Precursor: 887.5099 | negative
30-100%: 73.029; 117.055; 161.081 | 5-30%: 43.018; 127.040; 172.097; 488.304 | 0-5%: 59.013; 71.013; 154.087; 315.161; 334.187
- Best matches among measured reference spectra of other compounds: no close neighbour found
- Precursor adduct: [M+HCOO]-
- Neutral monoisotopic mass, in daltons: 842.5140
- What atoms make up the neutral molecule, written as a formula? C43H74N2O14
- Calculated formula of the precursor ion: C44H75N2O16-
- Annotate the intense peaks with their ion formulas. 334.187 C15H28NO7-, 172.097 C8H14NO3-, 161.081 C7H13O4-, 127.040 C6H7O3-, 117.055 C5H9O3-, 73.029 C3H5O2-, 43.018 C2H3O-
- Are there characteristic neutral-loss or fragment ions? 59.013 = acetate or sugar cross-ring ion
- Rings/DBs: 8
- Compound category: Organic oxygen compounds > Organooxygen compounds > Carbohydrates and carbohydrate conjugates
- Translate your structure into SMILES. COC1C(O)CC(=O)OC(C)CC=CC=CC(OC2CCC(N(C)C)C(C)O2)C(C)CC(CC=O)C1OC1OC(C)C(OC2CC(C)(O)C(O)C(C)O2)C(N(C)C)C1O
- Identity: Spiramycin
- Genus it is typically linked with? Streptomyces
- Instrument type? Orbitrap ID-X
- Which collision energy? merged NCE 15/20/60
